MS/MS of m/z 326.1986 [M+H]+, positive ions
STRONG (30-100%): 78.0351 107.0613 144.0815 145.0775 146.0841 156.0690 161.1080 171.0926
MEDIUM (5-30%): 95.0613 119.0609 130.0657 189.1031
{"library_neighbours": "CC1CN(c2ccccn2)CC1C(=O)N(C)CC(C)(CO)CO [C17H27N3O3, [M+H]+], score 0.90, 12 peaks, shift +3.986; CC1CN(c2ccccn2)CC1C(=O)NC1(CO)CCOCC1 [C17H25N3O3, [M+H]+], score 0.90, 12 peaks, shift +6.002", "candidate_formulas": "C17H28ClN3O (-2.4 ppm), C18H23N5O (+3.3 ppm), C10H27N7O3S (+5.3 ppm); 19 CHNOPSFCl formulas within 10 ppm", "formula": "C18H23N5O", "smiles": "N1(c2ccccn2)CC(C)C(C(=O)N(C)CCc2cnccn2)C1", "instrument": "Bruker timsTOF Pro 2", "collision_energy": "60 eV", "ccs": "169.8"}
